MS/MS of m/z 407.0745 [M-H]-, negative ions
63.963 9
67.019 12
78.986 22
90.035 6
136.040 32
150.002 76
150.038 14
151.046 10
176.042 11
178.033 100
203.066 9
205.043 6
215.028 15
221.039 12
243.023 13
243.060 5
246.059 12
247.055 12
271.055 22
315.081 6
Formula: C18H20N2O5S2
Fragments: 271.055 C14H11N2O2S-, 215.028 C11H7N2OS-, 178.033 C9H8NOS-, 150.038 C8H8NS-, 78.986 CH3O2S-
Smiles: O=C(Nc1sc2c(c1C(=O)NC1CCS(=O)(=O)C1)CCCC2)c1ccco1
Instrument: Bruker timsTOF Pro 2
Collision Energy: 60 eV
Ccs: 194.1
